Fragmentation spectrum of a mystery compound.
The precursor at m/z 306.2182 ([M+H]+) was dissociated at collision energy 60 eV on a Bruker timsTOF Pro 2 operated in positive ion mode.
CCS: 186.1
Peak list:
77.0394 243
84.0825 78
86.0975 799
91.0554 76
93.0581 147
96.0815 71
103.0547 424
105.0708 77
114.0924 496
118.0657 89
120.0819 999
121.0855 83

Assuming [M+H]+, subtracting the adduct gives 306.2182 - 1.0073 = 305.2109 Da for the neutral.
With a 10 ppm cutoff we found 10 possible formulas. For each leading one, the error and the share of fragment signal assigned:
C14H28FN3O3 -1.8 ppm, 45%
C17H27N3O2 +2.0 ppm, 100%
C10H24FN9O +7.0 ppm, 47%
On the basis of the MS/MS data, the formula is C17H27N3O2 (+2.0 ppm; 6 rings and double bonds).
Annotated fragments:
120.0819 C8H10N+, loss of C9H18N2O2
118.0657 C8H8N+, loss of C9H20N2O2
114.0924 C6H12NO+, loss of C11H16N2O
105.0708 C8H9+, loss of C9H19N3O2
103.0547 C8H7+, loss of C9H21N3O2
93.0581 C6H7N+, loss of C11H21N2O2
86.0975 C5H12N+, loss of C12H16N2O2
84.0825 C5H10N+, loss of C12H18N2O2
77.0394 C6H5+, loss of C11H23N3O2; phenyl
Which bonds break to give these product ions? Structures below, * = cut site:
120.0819 *CCc1ccc(N*)cc1
118.0657 *CCc1ccc(N*)cc1
114.0924 *C1CN(C)CC(C)O1
105.0708 *CCc1ccc(*)cc1
Spectrum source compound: CC1CN(C)CC(C(=O)Nc2ccc(CCN(C)C)cc2)O1, C17H27N3O2.
